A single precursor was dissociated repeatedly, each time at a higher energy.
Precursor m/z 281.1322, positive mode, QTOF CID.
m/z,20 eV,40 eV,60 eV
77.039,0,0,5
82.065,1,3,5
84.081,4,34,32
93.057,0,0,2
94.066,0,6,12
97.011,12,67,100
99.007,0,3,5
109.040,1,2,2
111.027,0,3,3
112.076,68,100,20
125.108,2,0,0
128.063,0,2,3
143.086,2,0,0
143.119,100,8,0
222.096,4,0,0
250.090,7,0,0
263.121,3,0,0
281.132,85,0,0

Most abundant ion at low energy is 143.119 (C7H15N2O+); at high energy it is 97.011 (C5H5S+).
How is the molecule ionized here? [M+H]+
Assign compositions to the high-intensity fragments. 143.119 C7H15N2O+; 112.076 C6H10NO+; 97.011 C5H5S+; 94.066 C6H8N+; 84.081 C5H10N+
Molecular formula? C14H20N2O2S
Enter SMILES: CNC(=O)C1CCN(C(=O)CCc2cccs2)CC1
Name: N-methyl-1-[3-(thiophen-2-yl)propanoyl]piperidine-4-carboxamide
